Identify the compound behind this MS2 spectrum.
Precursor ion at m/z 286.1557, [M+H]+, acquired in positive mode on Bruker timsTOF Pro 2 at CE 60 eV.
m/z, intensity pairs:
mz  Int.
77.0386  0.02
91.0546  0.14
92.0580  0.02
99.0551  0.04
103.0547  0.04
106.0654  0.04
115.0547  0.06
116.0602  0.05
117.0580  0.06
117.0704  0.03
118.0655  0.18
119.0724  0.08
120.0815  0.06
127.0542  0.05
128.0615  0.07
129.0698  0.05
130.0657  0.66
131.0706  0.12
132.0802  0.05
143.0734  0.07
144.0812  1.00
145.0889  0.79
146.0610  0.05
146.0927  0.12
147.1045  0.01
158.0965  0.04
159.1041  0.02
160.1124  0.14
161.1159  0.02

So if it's [M+H]+, the molecule itself is 286.1557 - 1.0073 = 285.1484 Da.
Exam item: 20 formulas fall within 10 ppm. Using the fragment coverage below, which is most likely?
C13H20FN3O3 -1.6 ppm, 46%
C7H21FN7O2P +2.1 ppm, 84%
C16H19N3O2 +2.4 ppm, 91%
C9H16FN9O +7.9 ppm, 88%
C13H23N3O2S -9.4 ppm, 44%
Given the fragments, C16H19N3O2 is the most plausible formula (+2.4 ppm; RDBE 9).
Here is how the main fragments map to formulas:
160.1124 C11H14N+, loss of C5H6N2O2
145.0889 C10H11N+, loss of C6H9N2O2
144.0812 C10H10N+, loss of C6H10N2O2
143.0734 C10H9N+, loss of C6H11N2O2
130.0657 C9H8N+, loss of C7H12N2O2
128.0615 C10H8+, loss of C6H12N3O2
118.0655 C8H8N+, loss of C8H12N2O2
117.0580 C8H7N+, loss of C8H13N2O2
91.0546 C7H7+, loss of C9H13N3O2; benzyl/tropylium
It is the C16H19N3O2 compound drawn as Cc1cc(NC(=O)CNc2cccc3c2CCCC3)no1.
